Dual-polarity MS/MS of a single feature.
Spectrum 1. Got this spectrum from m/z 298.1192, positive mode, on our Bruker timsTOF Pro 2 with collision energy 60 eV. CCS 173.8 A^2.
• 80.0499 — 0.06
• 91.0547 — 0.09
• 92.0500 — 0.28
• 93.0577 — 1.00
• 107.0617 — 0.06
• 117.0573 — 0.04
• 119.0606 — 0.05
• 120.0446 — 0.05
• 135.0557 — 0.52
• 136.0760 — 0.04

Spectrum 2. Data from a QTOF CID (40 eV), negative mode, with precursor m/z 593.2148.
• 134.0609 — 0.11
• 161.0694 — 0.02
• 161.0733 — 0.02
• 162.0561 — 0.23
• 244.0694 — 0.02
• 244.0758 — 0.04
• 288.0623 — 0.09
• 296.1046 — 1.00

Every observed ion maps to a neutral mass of 297.1119 from 298.1192 as [M+H]+; 297.1110 from 593.2148 as [2M-H]-.
{"formula": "C16H15N3O3", "fragments": "from the [M+H]+ precursor, 135.0557 C7H7N2O+, 107.0617 C6H7N2+, 93.0577 C6H7N+, 92.0500 C6H6N+, 80.0499 C5H6N+", "smiles": "CC(C(=O)NCc1cccnc1)n1c(=O)oc2ccccc21"}
